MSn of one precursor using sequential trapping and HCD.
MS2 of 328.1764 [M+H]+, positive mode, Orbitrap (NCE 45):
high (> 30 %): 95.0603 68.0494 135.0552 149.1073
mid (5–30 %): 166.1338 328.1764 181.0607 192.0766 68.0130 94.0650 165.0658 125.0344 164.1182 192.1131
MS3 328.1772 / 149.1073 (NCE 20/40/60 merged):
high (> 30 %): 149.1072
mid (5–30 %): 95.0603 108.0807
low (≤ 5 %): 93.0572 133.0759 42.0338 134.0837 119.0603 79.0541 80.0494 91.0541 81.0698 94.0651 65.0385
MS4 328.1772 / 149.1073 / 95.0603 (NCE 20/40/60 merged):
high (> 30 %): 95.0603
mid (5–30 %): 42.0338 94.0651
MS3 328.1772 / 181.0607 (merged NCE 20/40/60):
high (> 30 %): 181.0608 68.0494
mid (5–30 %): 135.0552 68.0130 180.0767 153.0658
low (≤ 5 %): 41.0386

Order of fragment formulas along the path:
C17H22N5O2+, minus C8H9N3O2 gives C9H13N2+, minus C4H6 gives C5H7N2+
Formula: C17H21N5O2
Name: 2-cyclopropyl-6-{3-[(1-methyl-1H-pyrazol-4-yl)methyl]pyrrolidine-1-carbonyl}-3,4-dihydropyrimidin-4-one
Smiles: Cn1cc(CC2CCN(C(=O)c3cc(=O)[nH]c(C4CC4)n3)C2)cn1
